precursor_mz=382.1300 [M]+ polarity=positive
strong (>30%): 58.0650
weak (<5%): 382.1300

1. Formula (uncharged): C21H20NO6+
2. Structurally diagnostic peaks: 58.0650 = dimethyliminium
3. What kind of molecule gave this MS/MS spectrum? Alkaloids and derivatives / Phthalide isoquinolines
4. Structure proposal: C[N+]1(C)CCc2cc3c(cc2C1C1OC(=O)c2c1ccc1c2OCO1)OCO3
5. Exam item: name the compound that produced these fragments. l-Bicuculline (methobromide)
6. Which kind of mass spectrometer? Orbitrap ID-X
7. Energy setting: 30% (normalized)
